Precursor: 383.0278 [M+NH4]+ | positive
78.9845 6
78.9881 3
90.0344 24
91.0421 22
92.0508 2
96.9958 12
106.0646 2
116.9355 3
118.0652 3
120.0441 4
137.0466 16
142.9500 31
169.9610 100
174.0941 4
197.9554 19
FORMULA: C12H16BrNO5S
SMILES: CCC(CS(=O)(=O)Nc1cc(Br)cc(C(=O)O)c1)OC
NAME: 3-bromo-5-(2-methoxybutanesulfonamido)benzoic acid
INSTRUMENT: Bruker timsTOF Pro 2
COLLISION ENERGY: 60 eV
CCS: 181.3
